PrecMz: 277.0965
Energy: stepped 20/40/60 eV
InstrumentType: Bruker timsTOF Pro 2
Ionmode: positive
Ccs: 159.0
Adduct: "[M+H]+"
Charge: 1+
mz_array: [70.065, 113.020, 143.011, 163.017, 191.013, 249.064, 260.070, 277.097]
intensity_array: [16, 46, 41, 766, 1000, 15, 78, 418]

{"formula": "C12H12F4N2O", "smiles": "NC1CCN(C(=O)c2ccc(F)c(C(F)(F)F)c2)C1", "name": "(3R)-1-[4-fluoro-3-(trifluoromethyl)benzoyl]pyrrolidin-3-amine"}
